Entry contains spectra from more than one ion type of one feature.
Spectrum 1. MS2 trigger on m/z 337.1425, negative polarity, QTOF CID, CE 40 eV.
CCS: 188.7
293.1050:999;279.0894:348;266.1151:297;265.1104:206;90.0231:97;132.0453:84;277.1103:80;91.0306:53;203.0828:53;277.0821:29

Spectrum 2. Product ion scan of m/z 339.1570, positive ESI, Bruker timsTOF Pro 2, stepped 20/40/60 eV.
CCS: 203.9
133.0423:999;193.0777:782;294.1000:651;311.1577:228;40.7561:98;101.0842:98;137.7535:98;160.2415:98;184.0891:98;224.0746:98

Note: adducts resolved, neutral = 338.1498 from 337.1425 as [M-H]-; 338.1497 from 339.1570 as [M+H]+.
{"formula": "C17H18N6O2", "fragments": "from the [M-H]- precursor, 279.0894 C15H11N4O2-, 203.0828 C11H11N2O2-, 132.0453 C8H6NO-", "smiles": "CCNC(=O)c1ccc(C)c(NC(=O)c2cnc3c(c2)nnn3C)c1"}
